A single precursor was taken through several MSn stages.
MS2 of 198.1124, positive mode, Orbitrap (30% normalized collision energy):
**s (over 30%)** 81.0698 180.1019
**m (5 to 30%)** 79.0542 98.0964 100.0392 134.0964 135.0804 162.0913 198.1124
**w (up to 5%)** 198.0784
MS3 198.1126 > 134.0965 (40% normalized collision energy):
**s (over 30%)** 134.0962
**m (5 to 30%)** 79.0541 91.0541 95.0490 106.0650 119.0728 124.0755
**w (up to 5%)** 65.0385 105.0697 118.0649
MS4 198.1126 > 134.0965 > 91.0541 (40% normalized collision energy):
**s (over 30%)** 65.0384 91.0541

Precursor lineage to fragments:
C10H16NO3+ -(CH4O3)-> C9H12N+ -(C2H5N)-> C7H7+
adduct: [M+H]+
formula: C10H15NO3
smiles: CC(C)(C)c1cnc(CCC(=O)O)o1
